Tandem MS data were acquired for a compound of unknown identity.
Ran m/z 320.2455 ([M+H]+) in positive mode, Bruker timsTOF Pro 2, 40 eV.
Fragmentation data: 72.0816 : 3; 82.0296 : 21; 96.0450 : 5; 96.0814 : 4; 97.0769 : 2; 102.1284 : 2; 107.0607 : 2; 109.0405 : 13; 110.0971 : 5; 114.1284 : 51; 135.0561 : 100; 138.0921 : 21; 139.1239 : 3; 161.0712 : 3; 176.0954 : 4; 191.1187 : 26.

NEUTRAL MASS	319.2372
FORMULA	C17H29N5O
RDBE	6
SMILES	CC(C)N(Cc1cn(Cc2coc(C(C)(C)C)n2)nn1)C(C)C
